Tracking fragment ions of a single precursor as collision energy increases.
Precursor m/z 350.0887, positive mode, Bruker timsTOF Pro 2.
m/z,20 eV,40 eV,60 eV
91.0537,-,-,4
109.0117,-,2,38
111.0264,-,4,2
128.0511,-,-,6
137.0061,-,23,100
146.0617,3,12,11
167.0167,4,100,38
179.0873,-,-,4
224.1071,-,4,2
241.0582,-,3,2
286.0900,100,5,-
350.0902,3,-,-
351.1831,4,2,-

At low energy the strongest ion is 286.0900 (C16H16NO2S+), but at high energy 137.0061 (C7H5OS+) outgrows it.
- State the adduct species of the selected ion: [M+H]+
- Main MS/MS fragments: 286.0900 C16H16NO2S+; 167.0167 C8H7O2S+; 146.0617 C9H8NO+; 137.0061 C7H5OS+; 109.0117 C6H5S+
- Formula: C17H19NO3S2
- Report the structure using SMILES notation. Cc1c(CS(C)=O)cccc1NC(=O)c1cc2c(s1)CCOC2
